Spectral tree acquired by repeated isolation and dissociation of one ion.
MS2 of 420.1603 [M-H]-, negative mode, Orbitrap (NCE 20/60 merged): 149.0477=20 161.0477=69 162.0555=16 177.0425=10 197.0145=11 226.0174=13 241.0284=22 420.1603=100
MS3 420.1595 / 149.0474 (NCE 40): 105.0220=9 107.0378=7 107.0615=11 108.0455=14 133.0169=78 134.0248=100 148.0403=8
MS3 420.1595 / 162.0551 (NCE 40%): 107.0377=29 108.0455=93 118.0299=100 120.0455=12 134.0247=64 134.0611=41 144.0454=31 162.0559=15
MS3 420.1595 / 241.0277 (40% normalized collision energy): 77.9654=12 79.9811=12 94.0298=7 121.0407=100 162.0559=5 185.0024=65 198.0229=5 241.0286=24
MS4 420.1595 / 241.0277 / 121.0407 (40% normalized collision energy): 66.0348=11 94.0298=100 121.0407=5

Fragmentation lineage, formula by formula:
C20H26N3O5S-, minus C12H19N2O3S gives C8H7NO2-
C20H26N3O5S-, minus C11H18N2O3S gives C9H8NO2-
C20H26N3O5S-, minus C11H17NO gives C9H9N2O4S-
{"formula": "C20H27N3O5S", "smiles": "CC1Oc2ccc(S(=O)(=O)N3CCC(C(=O)NC4CCCC4)CC3)cc2NC1=O"}
